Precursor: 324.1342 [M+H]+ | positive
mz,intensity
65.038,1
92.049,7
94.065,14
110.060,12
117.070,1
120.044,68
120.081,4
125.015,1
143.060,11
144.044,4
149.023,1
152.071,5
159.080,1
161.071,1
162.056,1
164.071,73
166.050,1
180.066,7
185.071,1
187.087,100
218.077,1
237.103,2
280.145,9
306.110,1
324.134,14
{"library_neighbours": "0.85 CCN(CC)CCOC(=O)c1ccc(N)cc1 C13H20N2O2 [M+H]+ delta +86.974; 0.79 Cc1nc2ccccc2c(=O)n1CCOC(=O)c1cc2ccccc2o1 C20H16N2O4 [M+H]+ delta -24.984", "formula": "C18H17N3O3", "groups": "ester, benzene ring, pyridine, pyrimidine", "smiles": "Cc1ccc(C(=O)OCCn2c(C)nc3ccccc3c2=O)cn1", "instrument": "Orbitrap ID-X", "collision_energy": "NCE 20/30/60 merged"}
